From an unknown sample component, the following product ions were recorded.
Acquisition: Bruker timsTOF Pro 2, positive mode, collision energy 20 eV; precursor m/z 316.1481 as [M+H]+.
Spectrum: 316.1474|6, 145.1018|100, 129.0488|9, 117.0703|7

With [M+H]+ as the ion type, we get M = 316.1481 - 1.0073 = 315.1408.
Of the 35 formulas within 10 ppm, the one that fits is C17H21N3OS (+0.9 ppm, RDBE 9).
So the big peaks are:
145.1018 C11H13+, loss of C6H9N3OS
129.0488 C5H9N2S+, loss of C12H13NO
117.0703 C9H9+, loss of C8H13N3OS
Assign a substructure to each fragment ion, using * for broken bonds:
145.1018 *C(c1ccccc1)C1CC1C
129.0488 *N(C)Cc1nccs1
Solution: 3-methyl-1-[(2-methylcyclopropyl)(phenyl)methyl]-3-[(1,3-thiazol-2-yl)methyl]urea (C17H21N3OS), SMILES CC1CC1C(NC(=O)N(C)Cc1nccs1)c1ccccc1.
